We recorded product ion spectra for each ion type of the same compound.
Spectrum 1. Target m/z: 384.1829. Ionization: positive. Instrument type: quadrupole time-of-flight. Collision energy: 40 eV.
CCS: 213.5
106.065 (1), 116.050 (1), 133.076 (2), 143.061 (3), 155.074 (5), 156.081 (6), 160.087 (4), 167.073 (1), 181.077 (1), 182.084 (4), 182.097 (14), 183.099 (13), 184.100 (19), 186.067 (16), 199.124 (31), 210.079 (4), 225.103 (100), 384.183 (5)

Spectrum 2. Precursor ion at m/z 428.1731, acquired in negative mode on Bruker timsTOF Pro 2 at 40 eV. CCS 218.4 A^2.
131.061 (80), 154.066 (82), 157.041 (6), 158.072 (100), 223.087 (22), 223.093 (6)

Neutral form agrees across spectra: 383.1756 from 384.1829 as [M+H]+; 383.1749 from 428.1731 as [M+HCOO]-.
Give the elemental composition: C23H21N5O
Q: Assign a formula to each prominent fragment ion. from the [M+HCOO]- precursor, 223.087 C14H11N2O-; 158.072 C9H8N3-; 154.066 C11H8N-; 131.061 C8H7N2-
SMILES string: CC(NC(=O)Nc1cnn(-c2ccccc2)c1)c1ccc(-c2ccncc2)cc1
Assigned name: 3-(1-phenyl-1H-pyrazol-4-yl)-1-{1-[4-(pyridin-4-yl)phenyl]ethyl}urea
